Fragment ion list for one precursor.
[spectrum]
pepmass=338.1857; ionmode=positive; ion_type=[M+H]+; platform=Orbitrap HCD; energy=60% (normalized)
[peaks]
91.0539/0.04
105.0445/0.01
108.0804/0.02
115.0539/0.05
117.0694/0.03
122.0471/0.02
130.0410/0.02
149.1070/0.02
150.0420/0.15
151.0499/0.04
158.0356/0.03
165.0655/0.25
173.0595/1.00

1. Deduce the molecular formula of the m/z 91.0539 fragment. C7H7+
2. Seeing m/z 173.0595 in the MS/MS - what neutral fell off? C9H15N3
3. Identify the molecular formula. C20H23N3O2
4. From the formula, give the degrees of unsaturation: 11
5. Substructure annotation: amide, benzene ring, pyrrolidine, furan, pyrazole
6. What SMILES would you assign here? CCc1ccc2occ(C(=O)N3CCCC3c3cn(C)nc3C)c2c1
